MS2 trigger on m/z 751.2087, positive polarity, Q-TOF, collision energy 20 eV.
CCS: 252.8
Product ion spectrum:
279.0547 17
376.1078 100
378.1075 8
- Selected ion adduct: [2M+H]+
- Exact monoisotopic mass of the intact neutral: 375.1001
- Molecular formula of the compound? C16H17N5O4S
- Top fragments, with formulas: 279.0547 C11H11N4O3S+
- Write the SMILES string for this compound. Cc1occc1-c1nnc(SCC(=O)NC(=O)NCc2ccco2)n1C
